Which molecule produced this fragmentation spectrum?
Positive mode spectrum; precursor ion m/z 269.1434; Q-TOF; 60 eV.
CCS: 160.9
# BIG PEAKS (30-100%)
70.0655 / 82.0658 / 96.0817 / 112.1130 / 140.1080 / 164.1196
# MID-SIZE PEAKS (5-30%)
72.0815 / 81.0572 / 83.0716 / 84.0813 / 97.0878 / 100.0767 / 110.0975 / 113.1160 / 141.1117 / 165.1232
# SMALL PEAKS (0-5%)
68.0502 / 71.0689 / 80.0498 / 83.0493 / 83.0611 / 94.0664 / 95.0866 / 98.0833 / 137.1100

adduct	[M+H]+
formula	C12H20N4OS
smiles	CCc1nsc(NCC(C)N2CCCCC2=O)n1
